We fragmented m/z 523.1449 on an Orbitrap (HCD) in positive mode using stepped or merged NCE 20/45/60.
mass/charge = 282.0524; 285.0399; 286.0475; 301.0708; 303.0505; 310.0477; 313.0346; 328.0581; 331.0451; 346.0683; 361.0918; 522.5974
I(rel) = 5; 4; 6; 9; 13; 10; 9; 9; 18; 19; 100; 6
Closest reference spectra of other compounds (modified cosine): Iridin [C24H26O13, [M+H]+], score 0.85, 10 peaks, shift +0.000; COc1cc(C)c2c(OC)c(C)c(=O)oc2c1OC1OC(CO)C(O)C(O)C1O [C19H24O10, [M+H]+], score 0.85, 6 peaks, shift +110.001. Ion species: [M+H]+. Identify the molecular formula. C24H26O13. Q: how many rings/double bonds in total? 12. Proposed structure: COc1cc(OC)c(-c2coc3cc(OC4OC(CO)C(O)C(O)C4O)c(OC)c(O)c3c2=O)cc1O.
